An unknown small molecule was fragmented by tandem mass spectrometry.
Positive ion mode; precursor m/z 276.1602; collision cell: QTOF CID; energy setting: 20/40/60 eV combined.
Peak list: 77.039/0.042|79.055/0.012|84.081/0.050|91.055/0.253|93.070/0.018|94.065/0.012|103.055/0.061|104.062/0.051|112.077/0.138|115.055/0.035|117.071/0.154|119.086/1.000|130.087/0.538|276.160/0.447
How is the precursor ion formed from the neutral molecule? [M+H]+
Give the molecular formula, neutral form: C16H21NO3
Structure, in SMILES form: C1CN(C(=O)C(C)c2cccc(C)c2)CCC1C(=O)O
